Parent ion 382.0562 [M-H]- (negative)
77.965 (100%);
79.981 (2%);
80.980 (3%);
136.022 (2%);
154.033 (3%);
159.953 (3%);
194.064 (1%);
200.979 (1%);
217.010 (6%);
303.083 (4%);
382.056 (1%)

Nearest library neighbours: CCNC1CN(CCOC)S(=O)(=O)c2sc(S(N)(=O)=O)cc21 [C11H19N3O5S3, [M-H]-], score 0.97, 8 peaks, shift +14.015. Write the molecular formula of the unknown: C12H21N3O5S3. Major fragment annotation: 303.083 C12H19N2O3S2-; 217.010 C7H9N2O2S2-; 159.953 C4H2NO2S2-; 80.980 C4HS-; 77.965 NO2S-. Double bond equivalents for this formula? 4. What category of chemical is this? Thienothiazines. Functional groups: methoxy, secondary amine, sulfonamide, thiophene. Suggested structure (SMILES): CCNC1CN(CCCOC)S(=O)(=O)c2sc(S(N)(=O)=O)cc21. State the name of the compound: Brinzolamide. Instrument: Orbitrap ID-X. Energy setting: NCE 45%.
